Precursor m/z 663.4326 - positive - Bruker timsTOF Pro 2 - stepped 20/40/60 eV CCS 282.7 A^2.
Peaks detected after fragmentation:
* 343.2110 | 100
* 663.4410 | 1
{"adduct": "[2M+Na]+", "formula": "C17H28N4O2", "fragments": "343.2110 C17H28N4NaO2+"}
